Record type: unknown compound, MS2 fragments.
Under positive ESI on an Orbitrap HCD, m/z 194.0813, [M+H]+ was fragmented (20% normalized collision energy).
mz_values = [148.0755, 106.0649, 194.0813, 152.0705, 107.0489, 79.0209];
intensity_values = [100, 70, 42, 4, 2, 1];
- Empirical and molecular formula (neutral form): C10H11NO3
- Tentative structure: CC(=O)Nc1ccc(CC(=O)O)cc1
- Putative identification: actarit
